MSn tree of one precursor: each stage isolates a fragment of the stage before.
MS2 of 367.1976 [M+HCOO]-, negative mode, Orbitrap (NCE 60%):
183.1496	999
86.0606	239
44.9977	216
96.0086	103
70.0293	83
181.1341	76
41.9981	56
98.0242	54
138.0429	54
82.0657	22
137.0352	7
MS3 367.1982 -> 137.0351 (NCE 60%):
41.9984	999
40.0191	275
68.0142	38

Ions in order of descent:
C17H27N4O5- -(C11H22N2O3)-> C6H5N2O2-
- Formula: C16H26N4O3
- Connectivity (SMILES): Cc1noc(C)c1NC(=O)N1CCCC(CNC(=O)C(C)C)C1
